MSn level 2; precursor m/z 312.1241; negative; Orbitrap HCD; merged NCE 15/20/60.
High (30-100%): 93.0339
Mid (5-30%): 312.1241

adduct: [M-H]-
formula: C18H19NO4
groups: ester, amide, benzene ring
smiles: CCOC(=O)c1cccc(NC(=O)CCOc2ccccc2)c1
